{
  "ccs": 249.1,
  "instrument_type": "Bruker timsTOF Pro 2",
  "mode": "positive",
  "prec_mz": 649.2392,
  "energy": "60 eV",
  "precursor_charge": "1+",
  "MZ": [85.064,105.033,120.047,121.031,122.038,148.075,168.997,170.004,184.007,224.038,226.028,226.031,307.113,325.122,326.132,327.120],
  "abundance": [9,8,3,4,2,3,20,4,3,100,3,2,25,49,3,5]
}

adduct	[2M+H]+
formula	C15H20N2O4S
groups	amide, sulfonamide, benzene ring
smiles	C=CCNS(=O)(=O)c1cccc(C(=O)NC2CCCOC2)c1
